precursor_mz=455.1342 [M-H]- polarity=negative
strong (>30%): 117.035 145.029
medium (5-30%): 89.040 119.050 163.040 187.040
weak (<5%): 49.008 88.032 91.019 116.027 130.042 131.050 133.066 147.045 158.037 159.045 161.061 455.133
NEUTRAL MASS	456.1420
CANDIDATE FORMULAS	C24H24O9 (-1.2 ppm), C15H18F2N10O5 (-3.3 ppm), C16H30FN4O4PS2 (-3.4 ppm), C11H28ClF2N8O3PS (+3.4 ppm); 160 CHNOPSFCl formulas within 5 ppm
FORMULA	C24H24O9
RDBE	13
SMILES	O=C(C=Cc1ccc(O)cc1)OCC1OC(OC(=O)C=Cc2ccccc2)C(O)C(O)C1O
INSTRUMENT	Orbitrap ID-X, MSn scans merged into one pseudo-MS2
COLLISION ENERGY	merged NCE 20/30/40/60
